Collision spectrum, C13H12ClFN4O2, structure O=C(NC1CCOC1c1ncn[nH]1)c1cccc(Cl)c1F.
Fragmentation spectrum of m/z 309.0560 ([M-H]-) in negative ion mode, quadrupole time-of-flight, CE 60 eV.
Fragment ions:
>30%: 106.0414 [C5H4N3-] | 5-30%: 180.0598 [C10H11ClN-] 94.0432
Collision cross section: 173.0
